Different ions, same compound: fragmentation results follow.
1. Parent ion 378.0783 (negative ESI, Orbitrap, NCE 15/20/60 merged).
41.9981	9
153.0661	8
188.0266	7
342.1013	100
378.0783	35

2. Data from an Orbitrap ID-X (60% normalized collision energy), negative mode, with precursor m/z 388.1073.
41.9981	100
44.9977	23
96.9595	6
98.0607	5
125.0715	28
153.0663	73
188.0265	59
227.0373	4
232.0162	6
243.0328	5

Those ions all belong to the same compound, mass 343.1089 from 378.0783 as [M+Cl]-, 343.1091 from 388.1073 as [M+HCOO]-.
Predicted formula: C18H18ClN3O2
Which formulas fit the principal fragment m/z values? from the [M+HCOO]- precursor, 243.0328 C13H8ClN2O-; 188.0265 C11H7ClN-; 153.0663 C7H9N2O2-; 125.0715 C6H9N2O-; 41.9981 CNO-
Proposed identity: 2-{[5-(4-chlorophenyl)pyridin-3-yl]formamido}-N-(cyclopropylmethyl)acetamide
Putative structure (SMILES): O=C(CNC(=O)c1cncc(-c2ccc(Cl)cc2)c1)NCC1CC1
